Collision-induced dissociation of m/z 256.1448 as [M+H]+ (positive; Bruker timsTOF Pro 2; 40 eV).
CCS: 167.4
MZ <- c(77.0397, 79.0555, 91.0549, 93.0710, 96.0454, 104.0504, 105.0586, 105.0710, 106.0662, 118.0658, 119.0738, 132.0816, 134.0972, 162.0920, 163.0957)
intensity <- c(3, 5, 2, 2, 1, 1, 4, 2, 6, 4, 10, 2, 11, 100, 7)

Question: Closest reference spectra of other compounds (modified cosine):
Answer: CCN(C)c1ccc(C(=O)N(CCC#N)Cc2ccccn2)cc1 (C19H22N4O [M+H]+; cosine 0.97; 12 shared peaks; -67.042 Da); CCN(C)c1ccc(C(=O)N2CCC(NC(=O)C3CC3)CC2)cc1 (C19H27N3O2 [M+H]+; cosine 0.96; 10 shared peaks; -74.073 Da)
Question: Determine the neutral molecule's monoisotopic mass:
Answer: 255.1372
Question: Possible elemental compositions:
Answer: C15H17N3O (+1.4 ppm), C7H21N5O3S (+4.0 ppm), C10H17F4N3 (+6.5 ppm); 10 CHNOPSFCl formulas within 10 ppm
Question: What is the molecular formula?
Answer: C15H17N3O
Question: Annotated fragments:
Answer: 162.0920 C10H12NO+, 134.0972 C9H12N+, 119.0738 C8H9N+
Question: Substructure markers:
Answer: 77.0397 = phenyl
Question: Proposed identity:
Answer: 4-[ethyl(methyl)amino]-N-(pyridin-3-yl)benzamide
Question: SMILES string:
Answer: CCN(C)c1ccc(C(=O)Nc2cccnc2)cc1
